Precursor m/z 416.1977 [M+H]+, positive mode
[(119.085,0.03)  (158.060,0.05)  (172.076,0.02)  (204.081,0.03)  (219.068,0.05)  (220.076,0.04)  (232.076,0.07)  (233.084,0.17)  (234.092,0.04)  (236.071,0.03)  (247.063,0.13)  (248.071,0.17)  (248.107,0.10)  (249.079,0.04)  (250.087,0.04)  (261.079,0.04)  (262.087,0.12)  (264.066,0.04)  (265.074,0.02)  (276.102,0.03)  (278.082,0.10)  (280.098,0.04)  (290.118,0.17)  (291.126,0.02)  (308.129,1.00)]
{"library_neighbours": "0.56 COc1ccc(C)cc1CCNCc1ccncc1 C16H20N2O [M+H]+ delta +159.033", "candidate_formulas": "C18H30F4NO3P (+1.2 ppm), C25H25N3O3 (+2.0 ppm), C23H27F2N3S (+2.5 ppm); 56 CHNOPSFCl formulas within 5 ppm", "formula": "C25H25N3O3", "precursor_ion": "C25H26N3O3+", "fragments": "308.129 C19H18NO3+; 290.118 C19H16NO2+; 262.087 C17H12NO2+; 248.071 C16H10NO2+; 233.084 C16H11NO+", "groups": "phenol, methoxy, benzene ring, pyridine", "smiles": "c1(OC)ccc(C(Nc2cc(C)ccn2)c2ccc3cccnc3c2O)cc1OCC", "instrument": "Orbitrap ID-X", "collision_energy": "merged NCE 20/45/60"}
